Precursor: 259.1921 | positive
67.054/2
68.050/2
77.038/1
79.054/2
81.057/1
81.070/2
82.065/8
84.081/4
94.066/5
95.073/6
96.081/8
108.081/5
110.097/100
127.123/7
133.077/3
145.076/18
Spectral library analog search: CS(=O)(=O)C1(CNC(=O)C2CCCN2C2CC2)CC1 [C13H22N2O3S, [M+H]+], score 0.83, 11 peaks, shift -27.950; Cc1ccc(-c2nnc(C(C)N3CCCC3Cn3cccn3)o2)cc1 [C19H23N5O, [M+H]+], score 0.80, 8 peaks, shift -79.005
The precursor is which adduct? [M+H]+
Formula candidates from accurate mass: C15H22N4 (+1.5 ppm), C12H23FN4O (-3.0 ppm), C14H26O4 (+6.6 ppm); 4 CHNOPSFCl formulas within 10 ppm
Predicted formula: C15H22N4
What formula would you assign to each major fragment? 145.076 C9H9N2+, 127.123 C7H15N2+, 110.097 C7H12N+, 96.081 C6H10N+, 82.065 C5H8N+
Tentative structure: Cn1c(CN2CCC(CN)CC2)nc2ccccc21
Compound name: 1-{1-[(1-methyl-1H-1,3-benzodiazol-2-yl)methyl]piperidin-4-yl}methanamine
Instrument: Bruker timsTOF Pro 2
CE: 40 eV
CCS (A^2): 164.0
